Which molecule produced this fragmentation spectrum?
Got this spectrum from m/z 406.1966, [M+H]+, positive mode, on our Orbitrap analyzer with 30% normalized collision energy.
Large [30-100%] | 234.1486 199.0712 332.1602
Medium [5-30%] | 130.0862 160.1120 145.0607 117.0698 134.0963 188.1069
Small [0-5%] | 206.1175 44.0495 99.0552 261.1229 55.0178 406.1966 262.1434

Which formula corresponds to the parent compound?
C20H27N3O6
Write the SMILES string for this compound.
CCOC(=O)C(CCc1ccccc1)NC(C)C(=O)N1C(=O)N(C)CC1C(=O)O
Compound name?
imidapril
